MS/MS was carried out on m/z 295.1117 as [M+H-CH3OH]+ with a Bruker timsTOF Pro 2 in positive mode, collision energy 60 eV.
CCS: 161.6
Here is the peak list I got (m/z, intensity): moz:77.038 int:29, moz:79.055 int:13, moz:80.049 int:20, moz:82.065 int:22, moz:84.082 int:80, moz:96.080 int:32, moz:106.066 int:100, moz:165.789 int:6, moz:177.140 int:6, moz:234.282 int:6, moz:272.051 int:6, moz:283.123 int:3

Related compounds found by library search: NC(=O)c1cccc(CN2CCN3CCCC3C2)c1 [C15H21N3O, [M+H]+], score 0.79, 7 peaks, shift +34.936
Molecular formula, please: C15H22N2O4S
Informative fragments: 84.082 = tetrahydropyridinium (piperidine type); 77.038 = phenyl
Putative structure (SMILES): COCc1ccc(NC(=O)C2CCN(S(C)(=O)=O)CC2)cc1
